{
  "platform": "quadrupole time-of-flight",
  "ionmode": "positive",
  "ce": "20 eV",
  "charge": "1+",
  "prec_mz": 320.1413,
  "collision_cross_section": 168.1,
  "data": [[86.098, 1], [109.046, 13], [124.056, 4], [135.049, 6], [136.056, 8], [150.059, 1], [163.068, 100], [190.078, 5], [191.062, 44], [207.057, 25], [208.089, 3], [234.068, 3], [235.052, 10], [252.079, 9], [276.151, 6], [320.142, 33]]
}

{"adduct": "[M+H]+", "formula": "C16H18FN3O3", "fragments": "207.057 C10H8FN2O2+, 191.062 C10H8FN2O+, 163.068 C9H8FN2+", "smiles": "O=C(Cn1c(Cc2ccc(F)cc2)noc1=O)NCC1CCC1", "name": "N-(cyclobutylmethyl)-2-{3-[(4-fluorophenyl)methyl]-5-oxo-4,5-dihydro-1,2,4-oxadiazol-4-yl}acetamide"}
